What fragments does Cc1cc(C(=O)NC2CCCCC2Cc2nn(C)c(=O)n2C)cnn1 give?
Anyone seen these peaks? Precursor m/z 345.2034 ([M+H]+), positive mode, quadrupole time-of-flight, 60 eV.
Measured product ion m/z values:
LARGE [above 30% of base peak]: [126.067 [C5H8N3O+]]
MEDIUM [5-30%]: [79.055 [C6H7+]; 81.070 [C6H9+]; 93.045 [C5H5N2+]; 95.061 [C5H7N2+]; 121.040 [C6H5N2O+]; 138.067 [C6H8N3O+]; 140.083 [C6H10N3O+]]
CCS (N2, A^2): 176.3
